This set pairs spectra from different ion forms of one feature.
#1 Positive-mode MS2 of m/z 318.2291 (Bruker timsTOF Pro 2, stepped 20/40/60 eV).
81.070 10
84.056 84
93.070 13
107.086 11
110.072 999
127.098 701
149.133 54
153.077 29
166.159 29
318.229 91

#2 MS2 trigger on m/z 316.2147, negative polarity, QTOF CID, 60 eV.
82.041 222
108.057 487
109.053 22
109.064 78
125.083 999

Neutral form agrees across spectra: 317.2218 from 318.2291 as [M+H]+; 317.2220 from 316.2147 as [M-H]-.
1. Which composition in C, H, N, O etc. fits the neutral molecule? C17H27N5O
2. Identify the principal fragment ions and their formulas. from the [M-H]- precursor, 125.083 C5H9N4-; 108.057 C5H6N3-; 82.041 C3H4N3-
3. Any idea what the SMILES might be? Cc1nnc(C(C)NC(=O)NCC2C3CC4CC(C3)CC2C4)[nH]1
